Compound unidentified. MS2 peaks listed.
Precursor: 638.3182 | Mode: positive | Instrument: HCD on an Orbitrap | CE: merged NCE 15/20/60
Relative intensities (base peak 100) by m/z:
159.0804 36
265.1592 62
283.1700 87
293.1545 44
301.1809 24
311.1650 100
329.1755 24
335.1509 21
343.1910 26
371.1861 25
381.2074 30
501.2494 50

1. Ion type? [M+NH4]+
2. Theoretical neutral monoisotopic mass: 620.2833
3. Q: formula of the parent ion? C32H48NO12+
4. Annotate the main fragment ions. 501.2494 C28H37O8+
5. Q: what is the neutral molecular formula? C32H44O12
6. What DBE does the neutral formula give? 11
7. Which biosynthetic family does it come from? Terpenoids > Diterpenoids
8. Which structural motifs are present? ester, ketone
9. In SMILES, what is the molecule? C=C1C(OC(C)=O)C(OC(=O)C(C)C)C(=O)C(C)(C)C=CC(C)C(=O)C2(OC(C)=O)CC(C)C(OC(C)=O)C2C1OC(C)=O
10. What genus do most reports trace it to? Euphorbia
